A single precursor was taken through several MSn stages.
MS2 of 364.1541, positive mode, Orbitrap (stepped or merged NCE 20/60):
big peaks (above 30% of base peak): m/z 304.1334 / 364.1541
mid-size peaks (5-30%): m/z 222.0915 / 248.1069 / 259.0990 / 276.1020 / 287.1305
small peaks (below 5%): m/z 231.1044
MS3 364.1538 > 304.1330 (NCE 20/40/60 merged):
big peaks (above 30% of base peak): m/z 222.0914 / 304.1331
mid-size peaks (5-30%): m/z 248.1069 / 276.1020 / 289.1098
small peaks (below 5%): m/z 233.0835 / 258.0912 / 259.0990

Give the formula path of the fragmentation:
C22H22NO4+ -(C2H4O2)-> C20H18NO2+
What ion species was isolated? [M+H]+
Determine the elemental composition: C22H21NO4
Give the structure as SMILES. COC(=O)C(O)c1c(C)nc2ccccc2c1-c1ccc2c(c1)CCCO2
